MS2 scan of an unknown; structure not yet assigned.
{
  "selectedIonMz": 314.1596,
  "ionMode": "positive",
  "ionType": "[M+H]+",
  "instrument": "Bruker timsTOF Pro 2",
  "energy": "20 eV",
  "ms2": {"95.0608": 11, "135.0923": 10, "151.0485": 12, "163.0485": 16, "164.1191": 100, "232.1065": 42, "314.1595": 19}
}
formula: C14H18F3N5
smiles: Cn1cc(C2CCCN2Cc2nccn2CC(F)(F)F)cn1
